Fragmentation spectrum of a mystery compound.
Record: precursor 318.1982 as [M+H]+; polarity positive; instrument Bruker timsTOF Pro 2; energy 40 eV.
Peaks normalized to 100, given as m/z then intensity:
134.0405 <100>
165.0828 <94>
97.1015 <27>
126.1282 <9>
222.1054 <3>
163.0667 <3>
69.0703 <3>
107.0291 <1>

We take [M+H]+, so the intact neutral weighs 318.1982 - 1.0073 = 317.1909 Da.
Entry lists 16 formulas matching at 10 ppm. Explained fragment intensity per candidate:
C18H24FN3O +1.8 ppm, 98%
C8H22F3N9O +3.1 ppm, 56%
C11H21F2N9 +6.7 ppm, 56%
C13H27N5O2S +7.5 ppm, 57%
The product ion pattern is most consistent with C18H24FN3O (mass error +1.8 ppm, RDBE 8).
Annotated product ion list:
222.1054 C11H13FN3O+, loss of C7H12
165.0828 C9H10FN2+, loss of C9H15NO
134.0405 C8H5FN+, loss of C10H20N2O
126.1282 C8H16N+, loss of C10H9FN2O
97.1015 C7H13+, loss of C11H12FN3O
Likely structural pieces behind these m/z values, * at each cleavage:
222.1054 *NCC(=O)N(C)Cc1cc(C#N)ccc1F
165.0828 *N(C)Cc1cc(C#N)ccc1F
134.0405 *Cc1cc(C#N)ccc1F
126.1282 *CNC1CCCCC1C
Result: N-[(5-cyano-2-fluorophenyl)methyl]-N-methyl-2-[(2-methylcyclohexyl)amino]acetamide | C18H24FN3O | C(=O)(CNC1CCCCC1C)N(C)Cc1cc(C#N)ccc1F
